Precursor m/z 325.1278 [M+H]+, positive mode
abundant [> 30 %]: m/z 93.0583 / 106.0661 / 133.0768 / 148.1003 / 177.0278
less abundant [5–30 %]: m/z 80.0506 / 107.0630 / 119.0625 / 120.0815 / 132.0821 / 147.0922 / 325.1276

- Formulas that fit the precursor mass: C15H15F3N4O (+2.2 ppm), C12H22ClFN4OS (+5.7 ppm), C10H18F2N6O2S (+7.8 ppm), C12H19F3N4OS (-8.2 ppm), C11H22Cl2N6O (-8.3 ppm); 53 CHNOPSFCl formulas within 10 ppm
- Top-ranked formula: C15H15F3N4O
- Precursor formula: C15H16F3N4O+
- Fragment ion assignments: 177.0278 C6H4F3N2O+, 147.0922 C9H11N2+
- Elucidated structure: Cn1nc(C(=O)N(Cc2ccncc2)C2CC2)cc1C(F)(F)F
- Compound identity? N-cyclopropyl-1-methyl-N-[(pyridin-4-yl)methyl]-5-(trifluoromethyl)-1H-pyrazole-3-carboxamide
- Instrument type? Bruker timsTOF Pro 2
- Collision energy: 40 eV
- Collision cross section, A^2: 176.9
